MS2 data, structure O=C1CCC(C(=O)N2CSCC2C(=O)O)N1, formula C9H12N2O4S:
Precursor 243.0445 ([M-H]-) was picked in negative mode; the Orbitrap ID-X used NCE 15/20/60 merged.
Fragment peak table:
m/z 41.9981, Int. 37 [CNO-]; m/z 82.0293, Int. 204 [C4H4NO-]; m/z 97.0403, Int. 28 [C4H5N2O-]; m/z 98.0243, Int. 24 [C4H4NO2-]; m/z 110.0244, Int. 22 [C5H4NO2-]; m/z 111.0322, Int. 22 [C5H5NO2-]; m/z 126.0556, Int. 30 [C6H8NO2-]; m/z 153.0661, Int. 999 [C7H9N2O2-]; m/z 197.0557, Int. 130 [C8H9N2O4-]; m/z 243.0434, Int. 85 [C9H11N2O4S-]
